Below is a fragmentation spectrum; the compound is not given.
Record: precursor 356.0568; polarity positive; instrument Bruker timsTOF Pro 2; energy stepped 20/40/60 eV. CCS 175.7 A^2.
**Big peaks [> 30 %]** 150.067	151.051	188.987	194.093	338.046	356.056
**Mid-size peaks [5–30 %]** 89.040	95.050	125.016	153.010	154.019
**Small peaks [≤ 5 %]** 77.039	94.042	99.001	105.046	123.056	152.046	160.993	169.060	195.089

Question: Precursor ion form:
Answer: [M+H]+
Question: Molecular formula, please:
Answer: C15H15Cl2N3O3
Question: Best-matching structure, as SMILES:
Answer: Cc1n[nH]c(=O)c(C(=O)NCCOc2cccc(Cl)c2Cl)c1C
Question: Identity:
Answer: N-[2-(2,3-dichlorophenoxy)ethyl]-5,6-dimethyl-3-oxo-2,3-dihydropyridazine-4-carboxamide
